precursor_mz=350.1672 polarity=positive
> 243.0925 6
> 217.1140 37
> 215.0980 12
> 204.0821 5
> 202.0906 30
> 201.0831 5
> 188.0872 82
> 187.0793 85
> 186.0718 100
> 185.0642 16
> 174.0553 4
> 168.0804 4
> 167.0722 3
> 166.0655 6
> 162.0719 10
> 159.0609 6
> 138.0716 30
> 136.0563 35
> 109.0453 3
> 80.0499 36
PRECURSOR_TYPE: [M+H]+
Anyone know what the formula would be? C21H20FN3O
Write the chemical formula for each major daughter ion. 188.0872 C12H11FN+; 187.0793 C12H10FN+; 186.0718 C12H9FN+
Molecular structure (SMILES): Cc1ccccc1NC(=O)N(C)C(c1ccc(F)cc1)c1cccnc1
Instrument: Bruker timsTOF Pro 2
CE: 40 eV
Collision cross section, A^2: 188.6
